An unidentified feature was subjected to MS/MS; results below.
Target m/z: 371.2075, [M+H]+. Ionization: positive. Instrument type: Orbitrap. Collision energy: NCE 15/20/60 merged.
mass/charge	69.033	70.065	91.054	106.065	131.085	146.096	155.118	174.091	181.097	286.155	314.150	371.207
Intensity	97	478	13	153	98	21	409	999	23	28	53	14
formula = C20H26N4O3
groups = amide, lactam, urea, benzene ring, pyrrolidine
smiles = O=C(NC1CC1)C1CCCN1C(=O)NCc1ccc(N2CCCC2=O)cc1
